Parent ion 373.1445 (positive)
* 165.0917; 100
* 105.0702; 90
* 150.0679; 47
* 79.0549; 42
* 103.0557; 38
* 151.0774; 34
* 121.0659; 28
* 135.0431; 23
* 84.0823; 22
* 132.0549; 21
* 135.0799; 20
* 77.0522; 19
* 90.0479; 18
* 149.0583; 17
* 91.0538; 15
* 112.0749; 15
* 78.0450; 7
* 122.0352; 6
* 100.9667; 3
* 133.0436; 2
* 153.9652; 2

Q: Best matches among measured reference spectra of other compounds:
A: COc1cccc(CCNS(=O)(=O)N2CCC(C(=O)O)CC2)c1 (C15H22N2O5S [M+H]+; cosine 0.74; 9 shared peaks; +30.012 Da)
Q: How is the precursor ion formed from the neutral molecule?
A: [M+H]+
Q: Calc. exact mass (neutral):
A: 372.1355
Q: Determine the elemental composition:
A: C16H24N2O6S
Q: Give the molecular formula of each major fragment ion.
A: 165.0917 C10H13O2+, 150.0679 C9H10O2+, 135.0431 C8H7O2+, 121.0659 C8H9O+, 105.0702 C8H9+, 103.0557 C8H7+, 84.0823 C5H10N+, 79.0549 C6H7+
Q: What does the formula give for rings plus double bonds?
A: 6
Q: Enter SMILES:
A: COc1ccc(CCNS(=O)(=O)N2CCC(C(=O)O)CC2)c(OC)c1
Q: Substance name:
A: 1-{[2-(2,4-dimethoxyphenyl)ethyl]sulfamoyl}piperidine-4-carboxylic acid
Q: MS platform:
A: Bruker timsTOF Pro 2
Q: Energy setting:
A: 60 eV
Q: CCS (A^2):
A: 260.5
